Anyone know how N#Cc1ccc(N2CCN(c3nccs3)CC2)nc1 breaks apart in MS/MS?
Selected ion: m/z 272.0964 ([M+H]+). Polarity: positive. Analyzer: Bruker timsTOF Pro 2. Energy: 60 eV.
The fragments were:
       M/Z  Intensity
=====================
    76.018         20
    86.006          8
   100.022         25
   101.017          5
   103.030        100
   119.061         18
   120.056         20
   127.033         21
   129.045          5
   144.056          7
   146.072         17
   156.056          6
